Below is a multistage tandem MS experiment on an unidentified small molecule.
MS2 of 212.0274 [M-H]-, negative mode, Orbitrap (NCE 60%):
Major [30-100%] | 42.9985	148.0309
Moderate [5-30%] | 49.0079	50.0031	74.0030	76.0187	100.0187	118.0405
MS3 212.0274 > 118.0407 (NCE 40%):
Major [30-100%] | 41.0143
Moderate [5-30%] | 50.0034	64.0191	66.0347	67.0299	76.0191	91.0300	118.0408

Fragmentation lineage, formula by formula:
C8H4F2N3O2- -(C2F2O2)-> C6H4N3-
1. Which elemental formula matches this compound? C8H5F2N3O2
2. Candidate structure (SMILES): c1(C(F)F)nnc2ccc(C(=O)O)cn12
3. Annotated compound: 3-(difluoromethyl)-[1,2,4]triazolo[4,3-a]pyridine-6-carboxylic acid
